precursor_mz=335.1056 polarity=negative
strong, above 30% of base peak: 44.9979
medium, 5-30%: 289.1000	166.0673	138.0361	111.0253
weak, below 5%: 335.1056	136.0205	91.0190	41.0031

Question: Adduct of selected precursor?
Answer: [M+HCOO]-
Question: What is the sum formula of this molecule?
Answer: C15H15FN2O3
Question: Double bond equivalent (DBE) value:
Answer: 9
Question: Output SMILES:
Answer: O=C(NCc1ccoc1)NC1CCOc2ccc(F)cc21
Question: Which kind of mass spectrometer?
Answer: Orbitrap ID-X, MSn scans merged into one pseudo-MS2
Question: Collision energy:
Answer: merged NCE 15/20/40/60
